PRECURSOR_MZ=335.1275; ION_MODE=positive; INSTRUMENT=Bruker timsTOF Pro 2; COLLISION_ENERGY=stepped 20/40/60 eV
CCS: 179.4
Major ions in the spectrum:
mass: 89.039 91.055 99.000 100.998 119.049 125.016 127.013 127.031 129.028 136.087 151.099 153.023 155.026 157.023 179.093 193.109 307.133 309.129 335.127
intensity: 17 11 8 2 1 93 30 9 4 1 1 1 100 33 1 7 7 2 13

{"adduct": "[M+H]+", "formula": "C16H19ClN4O2", "smiles": "COc1cccc(Cl)c1CN1CCN(c2cnn(C)c2)C(=O)C1"}
